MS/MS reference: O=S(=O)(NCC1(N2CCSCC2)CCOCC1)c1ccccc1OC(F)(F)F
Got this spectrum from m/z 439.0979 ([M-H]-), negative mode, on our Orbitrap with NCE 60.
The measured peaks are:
s, over 30%: 84.990
m, 5 to 30%: 64.970 / 224.983
w, up to 5%: 63.962 / 239.994 / 379.094
